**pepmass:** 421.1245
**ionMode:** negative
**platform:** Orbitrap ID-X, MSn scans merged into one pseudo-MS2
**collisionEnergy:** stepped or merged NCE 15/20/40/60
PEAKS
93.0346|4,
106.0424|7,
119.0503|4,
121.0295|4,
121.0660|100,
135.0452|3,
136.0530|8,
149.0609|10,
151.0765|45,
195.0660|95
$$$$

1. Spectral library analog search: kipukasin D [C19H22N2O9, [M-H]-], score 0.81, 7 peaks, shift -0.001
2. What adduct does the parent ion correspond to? [M-H]-
3. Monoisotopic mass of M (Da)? 422.1325
4. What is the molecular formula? C19H22N2O9
5. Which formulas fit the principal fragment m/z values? 195.0660 C10H11O4-; 151.0765 C9H11O2-; 121.0660 C8H9O-
6. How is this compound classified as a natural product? Carbohydrates / Nucleosides / Pyrimidine nucleos(t)ides
7. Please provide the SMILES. COc1cc(C)c(C(=O)OC2C(O)C(CO)OC2n2ccc(=O)[nH]c2=O)c(OC)c1
8. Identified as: kipukasin E
9. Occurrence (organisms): Aspergillus versicolor
